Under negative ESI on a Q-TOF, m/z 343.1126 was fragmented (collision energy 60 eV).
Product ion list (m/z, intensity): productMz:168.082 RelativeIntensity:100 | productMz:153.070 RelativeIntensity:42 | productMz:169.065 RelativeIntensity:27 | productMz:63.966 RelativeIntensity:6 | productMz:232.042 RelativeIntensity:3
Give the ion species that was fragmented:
[M-H]-
Neutral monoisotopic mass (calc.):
344.1195
Candidate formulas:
C18H20N2O3S (+1.2 ppm), C10H24N4O5S2 (+3.1 ppm), C16H25O4PS (-3.6 ppm), C11H17FN8O2S (+5.7 ppm), C14H20N2O8 (-6.1 ppm); 81 CHNOPSFCl formulas within 10 ppm
Proposed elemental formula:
C18H20N2O3S
SMILES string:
O=C1NCCCCC1NS(=O)(=O)c1ccc(-c2ccccc2)cc1
